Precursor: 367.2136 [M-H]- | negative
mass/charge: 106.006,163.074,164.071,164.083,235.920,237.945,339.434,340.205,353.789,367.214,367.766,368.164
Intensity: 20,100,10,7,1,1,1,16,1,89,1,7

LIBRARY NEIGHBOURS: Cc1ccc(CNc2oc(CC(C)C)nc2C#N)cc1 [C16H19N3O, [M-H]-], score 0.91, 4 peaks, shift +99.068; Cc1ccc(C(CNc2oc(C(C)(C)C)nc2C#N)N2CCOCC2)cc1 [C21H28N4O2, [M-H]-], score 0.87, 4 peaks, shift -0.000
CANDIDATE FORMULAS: C21H28N4O2 (-0.9 ppm), C14H33N4O5P (+5.5 ppm), C19H27F3N4 (+5.7 ppm), C15H30F2N4O4 (-7.2 ppm); 38 CHNOPSFCl formulas within 10 ppm
FORMULA: C21H28N4O2
FRAGMENTS: 340.205 C20H26N3O2-; 164.083 C8H10N3O-; 106.006 C4N3O-
SMILES: Cc1ccc(C(CNc2oc(CC(C)C)nc2C#N)N2CCOCC2)cc1
INSTRUMENT: Bruker timsTOF Pro 2
COLLISION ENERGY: 20 eV
CCS: 207.6
